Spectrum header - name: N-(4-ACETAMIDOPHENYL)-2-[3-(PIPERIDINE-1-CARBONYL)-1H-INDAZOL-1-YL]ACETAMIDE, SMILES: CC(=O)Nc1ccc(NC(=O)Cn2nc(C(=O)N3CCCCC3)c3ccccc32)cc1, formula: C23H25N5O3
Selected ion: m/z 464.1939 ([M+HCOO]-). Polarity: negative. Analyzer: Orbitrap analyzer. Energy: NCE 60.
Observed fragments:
(102.0342,11);(129.0450,16);(130.0524,8);(133.0399,28);(147.0555,35);(149.0713,7);(175.0502,100);(228.1130,31)
